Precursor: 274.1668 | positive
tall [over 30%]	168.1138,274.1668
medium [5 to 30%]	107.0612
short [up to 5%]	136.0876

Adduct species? [M+H]+
Give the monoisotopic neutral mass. 273.1590
Anyone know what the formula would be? C14H19N5O
Fragment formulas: 168.1138 C8H14N3O+; 107.0612 C6H7N2+
Output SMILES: COCc1nc(C)cc(N(C)Cc2ccc(N)nc2)n1
MS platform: Bruker timsTOF Pro 2
Energy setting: 20 eV
Collision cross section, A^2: 169.6
